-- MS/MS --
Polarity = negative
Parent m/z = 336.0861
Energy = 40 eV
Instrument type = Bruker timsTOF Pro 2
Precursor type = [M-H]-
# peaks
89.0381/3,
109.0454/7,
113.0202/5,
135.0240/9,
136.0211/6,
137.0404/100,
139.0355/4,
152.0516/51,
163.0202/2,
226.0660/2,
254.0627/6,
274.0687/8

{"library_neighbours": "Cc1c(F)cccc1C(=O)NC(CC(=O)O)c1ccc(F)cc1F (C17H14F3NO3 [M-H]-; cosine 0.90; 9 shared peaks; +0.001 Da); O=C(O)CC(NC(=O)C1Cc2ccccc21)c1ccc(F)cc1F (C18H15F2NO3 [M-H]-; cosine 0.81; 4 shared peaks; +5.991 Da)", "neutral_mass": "337.0926", "candidate_formulas": "C9H21F2N3O4S2 (-2.3 ppm), C14H16ClN5O3 (-2.3 ppm), C17H14F3NO3 (+2.4 ppm), C15H11F4N5 (-5.0 ppm); 82 CHNOPSFCl formulas within 10 ppm", "formula": "C17H14F3NO3", "fragments": "274.0687 C15H10F2NO2-, 152.0516 C8H7FNO-, 139.0355 C8H5F2-, 137.0404 C8H6FO-, 113.0202 C6H3F2-, 109.0454 C7H6F-", "rdbe": "10", "smiles": "Cc1cc(F)cc(C(=O)NC(CC(=O)O)c2ccc(F)cc2F)c1", "name": "3-(2,4-difluorophenyl)-3-[(3-fluoro-5-methylphenyl)formamido]propanoic acid"}
